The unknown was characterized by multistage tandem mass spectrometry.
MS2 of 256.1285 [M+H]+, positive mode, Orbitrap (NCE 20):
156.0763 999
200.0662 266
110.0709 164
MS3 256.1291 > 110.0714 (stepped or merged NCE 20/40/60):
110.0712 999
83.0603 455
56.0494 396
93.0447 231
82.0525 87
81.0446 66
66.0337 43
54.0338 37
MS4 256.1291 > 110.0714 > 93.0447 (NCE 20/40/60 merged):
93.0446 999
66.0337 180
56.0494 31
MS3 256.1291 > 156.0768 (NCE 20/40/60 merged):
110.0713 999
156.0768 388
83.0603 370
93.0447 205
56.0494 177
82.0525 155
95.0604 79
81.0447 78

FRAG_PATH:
C11H18N3O4+ -(C6H10O4)-> C5H8N3+ -(H3N)-> C5H5N2+
C11H18N3O4+ -(C5H8O2)-> C6H10N3O2+
Formula	C11H17N3O4
Smiles	CC(C)(C)OC(=O)NC(Cc1cnc[nH]1)C(=O)O
Name	Boc-His-OH
